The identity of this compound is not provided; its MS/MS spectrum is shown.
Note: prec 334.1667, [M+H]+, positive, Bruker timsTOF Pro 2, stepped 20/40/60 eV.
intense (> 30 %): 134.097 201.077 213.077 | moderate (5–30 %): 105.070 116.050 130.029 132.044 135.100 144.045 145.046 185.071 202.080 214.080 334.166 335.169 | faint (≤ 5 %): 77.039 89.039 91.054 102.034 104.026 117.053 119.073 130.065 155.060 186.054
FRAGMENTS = 213.077 C11H9N4O+, 201.077 C10H9N4O+, 134.097 C9H12N+, 116.050 C8H6N+, 105.070 C8H9+
DIAGNOSTIC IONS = 77.039 = phenyl
FORMULA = C19H19N5O
RDBE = 13
GROUPS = aniline nitrogen; benzene ring; pyrimidine
SMILES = n1(C)c(=O)c2ccccc2n2c(CNc3cccc(C)c3C)nnc12
